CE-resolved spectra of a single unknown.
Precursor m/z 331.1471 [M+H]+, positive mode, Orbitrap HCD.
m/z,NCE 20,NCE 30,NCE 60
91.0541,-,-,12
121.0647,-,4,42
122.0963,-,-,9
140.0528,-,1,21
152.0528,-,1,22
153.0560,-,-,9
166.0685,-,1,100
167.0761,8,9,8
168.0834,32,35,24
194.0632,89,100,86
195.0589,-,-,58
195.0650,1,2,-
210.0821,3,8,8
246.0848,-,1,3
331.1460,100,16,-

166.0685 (C9H12NS+) becomes the base peak at high energy, while 331.1460 (C18H23N2O2S+) holds that role at low energy.
FRAGMENTS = 195.0589 C9H11N2OS+; 194.0632 C10H12NOS+; 168.0834 C9H14NS+; 166.0685 C9H12NS+; 152.0528 C8H10NS+; 140.0528 C7H10NS+; 121.0647 C8H9O+; 91.0541 C7H7+
FORMULA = C18H22N2O2S
SMILES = CCN1CCCc2cc(C(=O)NCc3cccc(OC)c3)sc21
NAME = 7-ETHYL-N-[(3-METHOXYPHENYL)METHYL]-4H,5H,6H,7H-THIENO[2,3-B]PYRIDINE-2-CARBOXAMIDE
